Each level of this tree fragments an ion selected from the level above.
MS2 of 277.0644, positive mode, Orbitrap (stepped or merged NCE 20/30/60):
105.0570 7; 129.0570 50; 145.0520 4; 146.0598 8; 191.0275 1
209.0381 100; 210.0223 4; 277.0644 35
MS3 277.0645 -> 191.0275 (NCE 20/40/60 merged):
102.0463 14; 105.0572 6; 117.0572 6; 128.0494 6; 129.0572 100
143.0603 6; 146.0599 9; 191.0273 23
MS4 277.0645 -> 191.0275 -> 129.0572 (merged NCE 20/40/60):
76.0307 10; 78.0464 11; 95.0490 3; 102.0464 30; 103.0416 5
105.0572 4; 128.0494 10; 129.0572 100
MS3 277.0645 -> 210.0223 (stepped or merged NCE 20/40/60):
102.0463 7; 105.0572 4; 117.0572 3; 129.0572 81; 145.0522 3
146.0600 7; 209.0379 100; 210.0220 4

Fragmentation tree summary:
C13H13N2O3S+ -(C4H6O2)-> C9H7N2OS+ -(NOS)-> C9H7N+
- Determine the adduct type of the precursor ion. [M+H]+
- what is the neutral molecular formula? C13H12N2O3S
- 2D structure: O=C(NS(=O)(=O)c1cccc2ncccc12)C1CC1
